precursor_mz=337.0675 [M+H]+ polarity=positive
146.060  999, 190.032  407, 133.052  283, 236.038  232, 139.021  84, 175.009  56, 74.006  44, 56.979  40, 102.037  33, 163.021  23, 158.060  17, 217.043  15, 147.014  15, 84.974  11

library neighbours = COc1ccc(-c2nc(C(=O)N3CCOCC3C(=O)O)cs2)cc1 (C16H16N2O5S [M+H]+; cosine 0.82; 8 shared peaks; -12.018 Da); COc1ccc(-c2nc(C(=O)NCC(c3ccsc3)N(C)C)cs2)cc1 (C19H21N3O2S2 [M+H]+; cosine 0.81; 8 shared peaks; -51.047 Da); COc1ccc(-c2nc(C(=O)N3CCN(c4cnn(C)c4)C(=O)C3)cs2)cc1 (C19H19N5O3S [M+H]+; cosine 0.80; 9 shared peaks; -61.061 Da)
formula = C15H16N2O3S2
fragments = 190.032 C10H8NOS+, 175.009 C9H5NOS+, 102.037 C4H8NS+, 74.006 C2H4NS+, 56.979 C2HS+
groups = amide, methoxy, benzene ring, thiazole
smiles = COc1ccc(-c2nc(C(=O)N3CC[S+]([O-])CC3)cs2)cc1
instrument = Orbitrap ID-X
collision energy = NCE 60%
